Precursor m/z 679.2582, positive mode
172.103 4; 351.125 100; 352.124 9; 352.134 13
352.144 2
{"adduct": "[2M+Na]+", "formula": "C17H20N4OS", "fragments": "351.125 C17H20N4NaOS+", "groups": "tertiary amine; urea; benzene ring; thiazole", "smiles": "C1CNC(=O)N1C1CN(Cc2ccc(-c3scnc3C)cc2)C1", "instrument": "Bruker timsTOF Pro 2", "collision_energy": "20/40/60 eV combined", "ccs": "251.0"}
